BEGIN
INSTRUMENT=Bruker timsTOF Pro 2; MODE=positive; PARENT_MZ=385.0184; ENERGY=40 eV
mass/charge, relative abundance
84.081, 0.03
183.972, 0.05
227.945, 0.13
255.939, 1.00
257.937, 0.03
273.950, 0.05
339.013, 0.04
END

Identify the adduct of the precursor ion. [M+H]+. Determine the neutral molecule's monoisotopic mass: 384.0102. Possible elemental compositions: C16H14Cl2N2O3S (+2.4 ppm), C21H6FN2O3P (+2.9 ppm), C10H11F6N2O3PS (-5.5 ppm), C11H11ClF6N2O2S (-5.9 ppm), C11H12Cl2F2N6OS (-7.1 ppm); 218 CHNOPSFCl formulas within 10 ppm. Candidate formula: C16H14Cl2N2O3S. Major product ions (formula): 339.013 C15H13Cl2N2OS+; 255.939 C10H4Cl2NOS+; 227.945 C9H4Cl2NS+. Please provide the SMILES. O=C(O)C1CCCCN1C(=O)c1csc(-c2ccc(Cl)c(Cl)c2)n1. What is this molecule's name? (2R)-1-[2-(3,4-dichlorophenyl)-1,3-thiazole-4-carbonyl]piperidine-2-carboxylic acid.
